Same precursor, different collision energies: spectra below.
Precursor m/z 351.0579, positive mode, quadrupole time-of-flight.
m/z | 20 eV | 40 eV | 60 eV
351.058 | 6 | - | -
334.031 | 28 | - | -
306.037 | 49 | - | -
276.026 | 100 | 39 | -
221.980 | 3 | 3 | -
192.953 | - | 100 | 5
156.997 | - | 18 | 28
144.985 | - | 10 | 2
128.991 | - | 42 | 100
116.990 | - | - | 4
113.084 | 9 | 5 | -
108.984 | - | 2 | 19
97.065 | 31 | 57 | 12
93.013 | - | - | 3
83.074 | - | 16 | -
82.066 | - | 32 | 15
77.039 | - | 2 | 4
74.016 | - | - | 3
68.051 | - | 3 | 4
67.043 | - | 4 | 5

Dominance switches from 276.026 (C11H12ClFNO2S+) to 128.991 (C6H3ClF+) across the collision energy range.
Q: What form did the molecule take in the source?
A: [M+H]+
Q: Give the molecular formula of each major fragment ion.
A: 334.031 C13H14ClFNO4S+; 306.037 C12H14ClFNO3S+; 276.026 C11H12ClFNO2S+; 192.953 C6H3ClFO2S+; 128.991 C6H3ClF+; 108.984 C6H2Cl+; 97.065 C6H9O+; 83.074 C5H9N+
Q: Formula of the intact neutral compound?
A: C13H16ClFN2O4S
Q: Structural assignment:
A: NC(=O)C1(CNS(=O)(=O)c2cc(Cl)ccc2F)CCOCC1
Q: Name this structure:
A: 4-[(5-chloro-2-fluorobenzenesulfonamido)methyl]oxane-4-carboxamide
